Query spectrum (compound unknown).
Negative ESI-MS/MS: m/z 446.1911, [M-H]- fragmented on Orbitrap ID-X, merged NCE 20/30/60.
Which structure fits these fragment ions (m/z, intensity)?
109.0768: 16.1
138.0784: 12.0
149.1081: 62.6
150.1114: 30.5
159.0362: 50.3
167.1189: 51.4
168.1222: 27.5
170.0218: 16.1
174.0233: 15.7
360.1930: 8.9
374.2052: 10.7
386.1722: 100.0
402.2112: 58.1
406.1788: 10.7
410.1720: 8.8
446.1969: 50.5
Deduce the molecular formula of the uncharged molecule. C21H24F3N7O. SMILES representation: C(F)(F)(F)c1cc(C#N)ccc1CNC(=O)C1CCCC(Nc2nc(C)nc(NC)n2)C1.
